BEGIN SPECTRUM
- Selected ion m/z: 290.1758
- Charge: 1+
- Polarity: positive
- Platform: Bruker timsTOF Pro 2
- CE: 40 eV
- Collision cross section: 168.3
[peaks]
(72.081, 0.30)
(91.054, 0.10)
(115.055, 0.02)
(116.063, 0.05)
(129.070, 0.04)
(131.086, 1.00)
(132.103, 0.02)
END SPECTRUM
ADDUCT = [M+H]+
FORMULA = C17H23NO3
SMILES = COC(=O)C(NC(=O)Cc1ccc2c(c1)CCC2)C(C)C
